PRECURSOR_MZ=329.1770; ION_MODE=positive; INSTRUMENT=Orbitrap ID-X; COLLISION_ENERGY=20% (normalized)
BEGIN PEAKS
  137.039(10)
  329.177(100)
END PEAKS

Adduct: [M+H]+
Neutral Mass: 328.1699
Formula: C18H21FN4O
Fragments: 137.039 C8H6FO+
Smiles: c1(F)c(C)cccc1C(=O)N1CCCC(c2n[nH]c(C3CC3)n2)C1
